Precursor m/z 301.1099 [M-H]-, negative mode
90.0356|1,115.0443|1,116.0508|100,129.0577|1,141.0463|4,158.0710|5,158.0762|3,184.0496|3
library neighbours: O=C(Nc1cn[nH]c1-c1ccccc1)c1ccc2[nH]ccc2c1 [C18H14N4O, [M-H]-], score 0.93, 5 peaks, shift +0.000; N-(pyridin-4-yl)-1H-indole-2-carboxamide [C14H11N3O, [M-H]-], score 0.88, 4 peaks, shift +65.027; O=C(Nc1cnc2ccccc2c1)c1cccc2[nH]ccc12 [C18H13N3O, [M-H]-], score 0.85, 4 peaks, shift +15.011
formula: C18H14N4O
fragments: 158.0710 C9H8N3-, 141.0463 C9H5N2-, 116.0508 C8H6N-
smiles: O=C(Nc1cccc(-c2ccn[nH]2)c1)c1cc2ccccc2[nH]1
instrument: Bruker timsTOF Pro 2
collision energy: 60 eV
ccs: 176.7
